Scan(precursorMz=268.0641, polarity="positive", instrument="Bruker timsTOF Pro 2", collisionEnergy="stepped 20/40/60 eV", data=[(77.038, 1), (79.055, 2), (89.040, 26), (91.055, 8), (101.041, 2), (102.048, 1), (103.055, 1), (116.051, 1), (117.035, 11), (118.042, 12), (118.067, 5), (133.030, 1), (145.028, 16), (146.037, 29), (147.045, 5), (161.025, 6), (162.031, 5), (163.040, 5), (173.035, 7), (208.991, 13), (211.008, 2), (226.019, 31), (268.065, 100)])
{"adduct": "[M+H]+", "neutral_mass": "267.0565", "neutral_losses": "C3H6 (propene) to 226.019", "formula": "C12H13NO4S", "rdbe": "7", "smiles": "CC(C)NS(=O)(=O)c1ccc2oc(=O)ccc2c1"}
